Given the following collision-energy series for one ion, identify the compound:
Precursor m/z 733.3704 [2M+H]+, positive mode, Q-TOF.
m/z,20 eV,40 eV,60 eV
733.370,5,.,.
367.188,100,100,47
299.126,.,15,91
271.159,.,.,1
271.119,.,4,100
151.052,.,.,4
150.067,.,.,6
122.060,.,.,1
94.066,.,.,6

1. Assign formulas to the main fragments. 367.188 C19H23N6O2+, 299.126 C14H15N6O2+
2. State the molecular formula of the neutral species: C19H22N6O2
3. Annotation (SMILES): Cn1ccc(-c2noc(C3CCc4nnn(C5CCCC5)c4C3)n2)cc1=O
